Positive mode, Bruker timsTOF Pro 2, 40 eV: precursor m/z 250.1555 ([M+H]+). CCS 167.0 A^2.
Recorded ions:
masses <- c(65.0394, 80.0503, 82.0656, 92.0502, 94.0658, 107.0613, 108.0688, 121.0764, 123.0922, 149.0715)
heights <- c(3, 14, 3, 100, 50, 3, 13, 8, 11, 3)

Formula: C13H19N3O2
Smiles: CN(Cc1cccnc1)C(=O)NC1CCOCC1
